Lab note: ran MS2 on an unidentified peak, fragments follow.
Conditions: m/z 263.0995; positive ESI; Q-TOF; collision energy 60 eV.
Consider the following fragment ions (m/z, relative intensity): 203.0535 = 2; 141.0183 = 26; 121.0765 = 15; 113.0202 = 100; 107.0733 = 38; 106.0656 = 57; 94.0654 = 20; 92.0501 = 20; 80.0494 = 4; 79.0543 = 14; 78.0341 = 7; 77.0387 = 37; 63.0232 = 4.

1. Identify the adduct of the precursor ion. [M+H]+
2. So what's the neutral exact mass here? 262.0918
3. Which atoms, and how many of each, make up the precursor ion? C14H13F2N2O+
4. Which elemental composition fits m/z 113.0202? C6H3F2+
5. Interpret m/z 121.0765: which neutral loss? C7H4F2O
6. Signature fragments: 77.0387 = phenyl
7. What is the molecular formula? C14H12F2N2O
8. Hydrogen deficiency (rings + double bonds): 9
9. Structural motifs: amide, benzene ring, pyridine, aryl fluoride
10. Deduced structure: c1c(F)cc(F)cc1C(=O)NCc1ccc(C)nc1
11. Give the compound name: 3,5-difluoro-N-[(6-methylpyridin-3-yl)methyl]benzamide
